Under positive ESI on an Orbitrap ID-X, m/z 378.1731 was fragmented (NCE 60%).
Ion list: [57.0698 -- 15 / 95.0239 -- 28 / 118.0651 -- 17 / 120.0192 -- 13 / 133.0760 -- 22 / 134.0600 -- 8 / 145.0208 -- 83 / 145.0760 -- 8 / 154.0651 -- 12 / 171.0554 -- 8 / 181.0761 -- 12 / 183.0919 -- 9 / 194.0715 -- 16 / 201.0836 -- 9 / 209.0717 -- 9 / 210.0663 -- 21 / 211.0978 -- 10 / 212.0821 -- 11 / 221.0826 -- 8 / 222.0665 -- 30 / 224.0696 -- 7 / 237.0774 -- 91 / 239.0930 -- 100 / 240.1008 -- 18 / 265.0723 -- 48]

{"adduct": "[M+H]+", "formula": "C18H21F2N5O2", "smiles": "CC(C)Cn1ncc(C(=O)Nc2ccc3c(c2)CCN3C(N)=O)c1C(F)F"}
